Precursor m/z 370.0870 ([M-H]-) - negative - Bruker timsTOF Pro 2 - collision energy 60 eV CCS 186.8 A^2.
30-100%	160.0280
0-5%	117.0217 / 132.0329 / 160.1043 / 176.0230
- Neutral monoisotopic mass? 371.0940
- Elemental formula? C18H17N3O4S
- Unsaturation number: 12
- Top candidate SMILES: CN(C1Cc2ccccc2C1)S(=O)(=O)c1ccc2[nH]c(=O)[nH]c(=O)c2c1
